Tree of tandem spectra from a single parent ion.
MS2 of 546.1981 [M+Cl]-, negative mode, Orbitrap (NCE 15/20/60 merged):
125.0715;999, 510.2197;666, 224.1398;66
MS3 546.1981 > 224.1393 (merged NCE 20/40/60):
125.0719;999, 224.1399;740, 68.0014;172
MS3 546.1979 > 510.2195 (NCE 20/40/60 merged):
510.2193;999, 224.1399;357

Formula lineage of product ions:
C23H37ClN5O4S2- -(C12H19ClN2O2S2)-> C11H18N3O2-
C23H37ClN5O4S2- -(ClH)-> C23H36N5O4S2-
formula: C23H37N5O4S2
class: Benzenoids / Benzene and substituted derivatives
name: Litronesib
smiles: CC(C)(C)C(=O)NC1=NN(C(=O)C(C)(C)C)C(CNS(=O)(=O)CCNCC)(c2ccccc2)S1
